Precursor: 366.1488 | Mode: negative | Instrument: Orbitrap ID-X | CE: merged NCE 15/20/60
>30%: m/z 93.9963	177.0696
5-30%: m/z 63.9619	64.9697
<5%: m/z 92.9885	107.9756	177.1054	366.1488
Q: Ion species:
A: [M-H]-
Q: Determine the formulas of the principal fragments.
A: 177.0696 C6H13N2O2S-, 93.9963 CH4NO2S-, 92.9885 CH3NO2S-, 64.9697 HO2S-, 63.9619 O2S-
Q: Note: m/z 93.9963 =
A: CH4NO2S-
Q: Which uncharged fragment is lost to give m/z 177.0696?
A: C11H11NO2
Q: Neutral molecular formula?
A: C17H25N3O4S
Q: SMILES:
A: N(C(=O)N1CCC(S(=O)(=O)NC)CC1)C1COc2c(C)cccc2C1
